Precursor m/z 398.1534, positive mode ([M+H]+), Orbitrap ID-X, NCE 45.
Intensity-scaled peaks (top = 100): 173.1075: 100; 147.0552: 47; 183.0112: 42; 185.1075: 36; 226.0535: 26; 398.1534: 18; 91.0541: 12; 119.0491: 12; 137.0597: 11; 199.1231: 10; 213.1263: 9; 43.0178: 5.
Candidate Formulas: C21H23N3O3S (+0.3 ppm), C29H19NO (-1.4 ppm), C17H27F3NO2PS (+2.3 ppm), C16H24ClN7OS (+2.4 ppm), C10H26ClF2N7O3S (-3.3 ppm); 64 CHNOPSFCl formulas within 5 ppm
Formula: C21H23N3O3S
Fragments: 226.0535 C10H12NO3S+; 185.1075 C12H13N2+; 183.0112 C8H7O3S+; 173.1075 C11H13N2+; 91.0541 C7H7+
Smiles: c1cc(C(C)=O)ccc1S(=O)(=O)NCCn1nc(C)c(-c2ccccc2)c1C
